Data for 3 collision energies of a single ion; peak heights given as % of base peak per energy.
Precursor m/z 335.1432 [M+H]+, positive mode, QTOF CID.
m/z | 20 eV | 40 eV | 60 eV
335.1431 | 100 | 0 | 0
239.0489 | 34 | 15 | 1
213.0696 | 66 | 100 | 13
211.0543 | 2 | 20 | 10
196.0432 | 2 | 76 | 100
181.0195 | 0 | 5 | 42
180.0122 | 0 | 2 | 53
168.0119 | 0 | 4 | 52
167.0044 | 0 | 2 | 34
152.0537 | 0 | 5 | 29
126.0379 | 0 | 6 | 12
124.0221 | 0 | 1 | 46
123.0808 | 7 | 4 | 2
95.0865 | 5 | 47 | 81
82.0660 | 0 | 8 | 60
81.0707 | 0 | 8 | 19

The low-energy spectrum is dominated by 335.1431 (C17H23N2O3S+), the high-energy spectrum by 196.0432 (C9H10NO2S+).
fragments: 239.0489 C10H11N2O3S+; 196.0432 C9H10NO2S+; 181.0195 C8H7NO2S+; 180.0122 C8H6NO2S+; 168.0119 C7H6NO2S+; 167.0044 C7H5NO2S+; 152.0537 C8H10NS+; 126.0379 C6H8NS+
formula: C17H22N2O3S
smiles: C(C(=O)N1CCC(c2ncc(C(=O)O)s2)CC1)C1=CCCCC1
